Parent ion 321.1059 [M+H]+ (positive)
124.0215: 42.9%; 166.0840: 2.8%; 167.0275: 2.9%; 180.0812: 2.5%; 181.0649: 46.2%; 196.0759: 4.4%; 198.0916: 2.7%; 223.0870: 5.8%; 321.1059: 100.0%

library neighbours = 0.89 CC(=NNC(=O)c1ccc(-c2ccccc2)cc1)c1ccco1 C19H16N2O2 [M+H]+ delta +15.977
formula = C19H16N2OS
fragments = 223.0870 C14H11N2O+; 181.0649 C13H9O+; 124.0215 C6H6NS+
smiles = Cc1ccc(C=NNC(=O)c2ccc(-c3ccccc3)cc2)s1
instrument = Orbitrap ID-X
collision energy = NCE 20
